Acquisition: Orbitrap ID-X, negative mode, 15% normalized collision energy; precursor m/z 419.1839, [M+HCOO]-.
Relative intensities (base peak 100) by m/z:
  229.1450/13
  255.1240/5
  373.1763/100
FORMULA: C21H22N6O
SMILES: CN1CCC(NC(=O)Nc2ccc(C#N)cc2)CC1c1nc2ccccc2[nH]1
NAME: Glasdegib
